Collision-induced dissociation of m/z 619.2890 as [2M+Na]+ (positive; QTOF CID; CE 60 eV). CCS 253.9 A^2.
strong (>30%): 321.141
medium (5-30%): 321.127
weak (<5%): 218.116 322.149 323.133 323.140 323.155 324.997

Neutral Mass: 298.1493
Formula: C15H20F2N2O2
Smiles: Cc1ccccc1OCC(=O)N1CCN(CC(F)F)CC1
